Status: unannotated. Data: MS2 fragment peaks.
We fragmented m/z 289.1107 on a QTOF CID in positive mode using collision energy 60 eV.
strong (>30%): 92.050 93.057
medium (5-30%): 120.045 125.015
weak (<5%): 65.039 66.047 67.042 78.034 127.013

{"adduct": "[M+H]+", "formula": "C16H17ClN2O", "smiles": "CC(Cc1ccccc1Cl)NC(=O)Cc1cccnc1"}
